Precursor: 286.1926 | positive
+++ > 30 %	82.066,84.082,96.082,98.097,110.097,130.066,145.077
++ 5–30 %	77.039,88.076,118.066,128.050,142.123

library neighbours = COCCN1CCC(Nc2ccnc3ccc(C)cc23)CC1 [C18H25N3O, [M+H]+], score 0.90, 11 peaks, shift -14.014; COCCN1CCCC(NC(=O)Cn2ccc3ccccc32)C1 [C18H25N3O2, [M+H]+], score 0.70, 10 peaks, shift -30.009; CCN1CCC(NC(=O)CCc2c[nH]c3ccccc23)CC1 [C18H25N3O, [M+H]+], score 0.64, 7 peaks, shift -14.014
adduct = [M+H]+
candidate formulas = C7H24FN9S (-2.2 ppm), C17H23N3O (+4.2 ppm), C14H27N3OS (-7.6 ppm), C10H20FN9 (+9.7 ppm); 11 CHNOPSFCl formulas within 10 ppm
formula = C17H23N3O
fragments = 145.077 C9H9N2+; 130.066 C9H8N+; 98.097 C6H12N+
diagnostic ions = 84.082 = tetrahydropyridinium (piperidine type), 77.039 = phenyl
groups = methoxy, tertiary amine, benzene ring, pyridine, piperidine
name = N-[1-(2-methoxyethyl)piperidin-4-yl]quinolin-4-amine
smiles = COCCN1CCC(Nc2ccnc3ccccc23)CC1
instrument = Bruker timsTOF Pro 2
collision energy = 60 eV
